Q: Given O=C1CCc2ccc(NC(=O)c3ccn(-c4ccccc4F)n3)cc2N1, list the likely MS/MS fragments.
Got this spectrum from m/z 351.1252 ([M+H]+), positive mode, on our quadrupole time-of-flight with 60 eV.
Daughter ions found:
strong (>30%): 134.041 160.044 189.048
medium (5-30%): 107.030 114.035 141.046
Ion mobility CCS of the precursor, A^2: 190.9
